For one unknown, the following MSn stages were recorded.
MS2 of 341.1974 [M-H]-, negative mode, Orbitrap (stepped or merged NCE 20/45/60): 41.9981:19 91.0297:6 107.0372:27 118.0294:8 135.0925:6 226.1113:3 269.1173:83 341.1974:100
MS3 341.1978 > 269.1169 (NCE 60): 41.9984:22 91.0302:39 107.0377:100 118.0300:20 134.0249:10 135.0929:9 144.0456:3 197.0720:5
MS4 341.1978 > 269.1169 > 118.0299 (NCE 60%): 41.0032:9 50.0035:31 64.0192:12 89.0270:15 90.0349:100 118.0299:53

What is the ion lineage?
C19H25N4O2- -(C4H10N)-> C15H15N3O2- -(C8H11N2O)-> C7H4NO-
What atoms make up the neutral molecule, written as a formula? C19H26N4O2. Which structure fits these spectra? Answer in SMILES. CN(C)CCOc1ccc(NC(=O)c2n[nH]c3c2CCCCC3)cc1.
